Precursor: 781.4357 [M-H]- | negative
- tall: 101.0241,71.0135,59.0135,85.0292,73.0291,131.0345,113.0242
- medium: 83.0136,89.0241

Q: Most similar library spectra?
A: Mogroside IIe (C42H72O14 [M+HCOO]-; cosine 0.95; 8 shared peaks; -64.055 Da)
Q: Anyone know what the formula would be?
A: C41H66O14
Q: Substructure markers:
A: 113.0242 = hexuronic-acid or hexose ring fragment, 59.0135 = acetate or sugar cross-ring ion
Q: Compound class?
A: Lipids and lipid-like molecules > Steroids and steroid derivatives > Steroidal glycosides
Q: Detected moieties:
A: carboxylic acid, alcohol, glycoside, steroid-type tetracycle
Q: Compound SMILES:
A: C1(C)(C)C(OC2OCC(O)C(O)C2OC2OC(CO)C(O)C(O)C2O)CCC23CC24CC(O)C2(C)C(C(C)CCC=C(C)C(=O)O)CC(O)C2(C)C4CCC13
Q: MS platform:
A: Orbitrap ID-X
Q: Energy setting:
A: NCE 45%
